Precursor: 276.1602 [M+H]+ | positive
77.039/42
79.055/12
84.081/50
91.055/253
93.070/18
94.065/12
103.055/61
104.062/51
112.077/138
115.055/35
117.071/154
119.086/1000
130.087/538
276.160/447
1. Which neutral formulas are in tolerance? C9H21N7OS (+0.3 ppm), C16H21NO3 (+2.8 ppm), C14H23F2NS (+3.6 ppm), C11H21F4NO2 (+7.6 ppm), C9H18FN7O2 (+8.4 ppm); 10 CHNOPSFCl formulas within 10 ppm
2. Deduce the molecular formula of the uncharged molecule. C16H21NO3
3. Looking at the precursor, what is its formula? C16H22NO3+
4. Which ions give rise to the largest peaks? 130.087 C6H12NO2+, 119.086 C9H11+, 117.071 C9H9+, 112.077 C6H10NO+, 104.062 C8H8+, 103.055 C8H7+, 91.055 C7H7+, 84.081 C5H10N+
5. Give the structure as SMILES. Cc1cccc(C(C)C(=O)N2CCC(C(=O)O)CC2)c1
6. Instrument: Bruker timsTOF Pro 2
7. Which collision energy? 20/40/60 eV combined
